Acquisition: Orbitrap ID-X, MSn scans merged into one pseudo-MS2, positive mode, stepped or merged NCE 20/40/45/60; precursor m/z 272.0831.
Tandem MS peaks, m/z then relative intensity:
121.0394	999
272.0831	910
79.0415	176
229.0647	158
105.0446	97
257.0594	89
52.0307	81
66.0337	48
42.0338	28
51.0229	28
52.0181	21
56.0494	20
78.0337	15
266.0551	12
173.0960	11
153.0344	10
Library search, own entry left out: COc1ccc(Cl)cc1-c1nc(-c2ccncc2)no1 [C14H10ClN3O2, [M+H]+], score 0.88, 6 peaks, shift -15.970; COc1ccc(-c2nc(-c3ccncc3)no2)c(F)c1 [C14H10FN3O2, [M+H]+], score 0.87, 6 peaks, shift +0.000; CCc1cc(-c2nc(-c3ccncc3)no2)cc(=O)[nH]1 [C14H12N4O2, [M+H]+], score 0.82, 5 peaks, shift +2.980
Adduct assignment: [M+H]+
Which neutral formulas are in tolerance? C8H18ClN3O3S (+0.3 ppm), C14H10FN3O2 (+0.4 ppm), C15H14NO2P (-1.4 ppm); 13 CHNOPSFCl formulas within 5 ppm
Top-ranked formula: C14H10FN3O2
Determine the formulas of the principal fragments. 257.0594 C13H8FN3O2+, 79.0415 C5H5N+
What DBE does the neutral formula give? 11
Give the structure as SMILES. COc1cccc(-c2nc(-c3ccncc3)no2)c1F
